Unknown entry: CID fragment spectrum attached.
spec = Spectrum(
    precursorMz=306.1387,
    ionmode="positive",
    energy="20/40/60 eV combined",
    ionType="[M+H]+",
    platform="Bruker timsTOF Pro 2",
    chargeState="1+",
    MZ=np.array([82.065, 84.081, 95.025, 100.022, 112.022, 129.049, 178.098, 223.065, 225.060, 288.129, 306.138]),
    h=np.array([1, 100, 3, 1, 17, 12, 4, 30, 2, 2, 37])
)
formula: C14H19N5OS
smiles: O=C(NCCc1nccs1)c1ccn(C2CCCNC2)n1
